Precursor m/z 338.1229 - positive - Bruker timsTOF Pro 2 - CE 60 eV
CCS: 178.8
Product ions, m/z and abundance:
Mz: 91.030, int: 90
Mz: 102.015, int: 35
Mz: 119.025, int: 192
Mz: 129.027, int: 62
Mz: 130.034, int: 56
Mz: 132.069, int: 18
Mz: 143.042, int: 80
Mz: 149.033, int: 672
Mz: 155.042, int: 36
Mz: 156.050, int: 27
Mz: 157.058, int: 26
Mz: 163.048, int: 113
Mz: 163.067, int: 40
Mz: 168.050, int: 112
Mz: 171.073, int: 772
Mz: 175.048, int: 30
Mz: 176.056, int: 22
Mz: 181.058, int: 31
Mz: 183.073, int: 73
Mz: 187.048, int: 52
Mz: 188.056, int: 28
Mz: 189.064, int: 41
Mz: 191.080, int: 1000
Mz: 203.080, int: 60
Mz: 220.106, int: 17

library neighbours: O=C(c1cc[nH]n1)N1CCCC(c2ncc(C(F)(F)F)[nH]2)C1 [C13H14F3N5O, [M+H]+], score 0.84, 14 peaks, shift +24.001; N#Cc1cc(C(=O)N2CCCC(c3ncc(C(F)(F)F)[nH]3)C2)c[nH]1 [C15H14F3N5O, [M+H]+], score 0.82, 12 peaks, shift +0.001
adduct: [M+H]+
neutral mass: 337.1150
candidate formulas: C16H19NO7 (-1.6 ppm), C15H14F3N5O (+1.7 ppm), C8H22F2N5O3PS (+2.1 ppm), C8H19F3N5O4P (+8.7 ppm); 58 CHNOPSFCl formulas within 10 ppm
formula: C15H14F3N5O
smiles: N#Cc1c[nH]c(C(=O)N2CCCC(c3ncc(C(F)(F)F)[nH]3)C2)c1
